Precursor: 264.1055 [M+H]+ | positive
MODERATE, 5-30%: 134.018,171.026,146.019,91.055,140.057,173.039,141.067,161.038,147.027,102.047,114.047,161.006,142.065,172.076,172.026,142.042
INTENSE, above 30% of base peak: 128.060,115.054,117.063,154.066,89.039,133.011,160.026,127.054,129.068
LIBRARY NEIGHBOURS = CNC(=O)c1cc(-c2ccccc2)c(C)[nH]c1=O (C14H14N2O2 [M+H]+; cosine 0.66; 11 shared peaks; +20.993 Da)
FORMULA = C14H17NO2S
FRAGMENTS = 102.047 C8H6+; 91.055 C7H7+
DIAGNOSTIC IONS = 91.055 = benzyl/tropylium
SMILES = c1(-c2cccc(C(C)C)c2)c(OC)nsc1CO
NAME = {3-methoxy-4-[3-(propan-2-yl)phenyl]-1,2-thiazol-5-yl}methanol
INSTRUMENT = Bruker timsTOF Pro 2
COLLISION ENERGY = 60 eV
CCS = 162.9
